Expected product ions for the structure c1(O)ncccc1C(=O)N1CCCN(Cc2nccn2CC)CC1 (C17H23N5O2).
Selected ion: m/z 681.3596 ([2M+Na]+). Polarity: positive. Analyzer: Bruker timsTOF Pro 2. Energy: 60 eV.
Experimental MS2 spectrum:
**big peaks (> 30 %)** 352.175 [C17H23N5NaO2+]
**mid-size peaks (5–30 %)** 101.108 [C5H13N2+] / 231.162
**small peaks (≤ 5 %)** 144.005 [C6H3NNaO2+]
